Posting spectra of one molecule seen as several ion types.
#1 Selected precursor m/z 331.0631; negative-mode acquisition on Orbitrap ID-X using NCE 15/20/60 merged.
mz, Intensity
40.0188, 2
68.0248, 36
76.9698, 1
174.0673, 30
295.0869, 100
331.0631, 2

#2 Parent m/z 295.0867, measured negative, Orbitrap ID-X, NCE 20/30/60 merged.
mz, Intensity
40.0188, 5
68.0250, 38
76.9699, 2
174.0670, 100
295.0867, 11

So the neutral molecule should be 296.0937 from 331.0631 as [M+Cl]-, 296.0940 from 295.0867 as [M-H]-.
{"formula": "C12H16N4O3S", "fragments": "from the [M-H]- precursor, 174.0670 C9H8N3O-, 68.0250 C2H2N3-, 40.0188 C2H2N-", "smiles": "CS(=O)(=O)NCCn1cc(C(O)c2ccccc2)nn1"}
